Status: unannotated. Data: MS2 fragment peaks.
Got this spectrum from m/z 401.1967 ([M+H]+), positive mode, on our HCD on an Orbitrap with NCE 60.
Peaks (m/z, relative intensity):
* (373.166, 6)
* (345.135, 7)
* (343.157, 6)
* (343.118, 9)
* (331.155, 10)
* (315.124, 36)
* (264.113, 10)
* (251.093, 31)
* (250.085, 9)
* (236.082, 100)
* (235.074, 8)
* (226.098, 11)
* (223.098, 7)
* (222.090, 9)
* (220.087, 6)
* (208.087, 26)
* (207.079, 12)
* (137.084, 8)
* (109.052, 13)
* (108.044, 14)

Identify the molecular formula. C24H24N4O2
What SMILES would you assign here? CCOc1ccc(Nc2nc3ccccc3nc2Nc2ccc(OCC)cc2)cc1
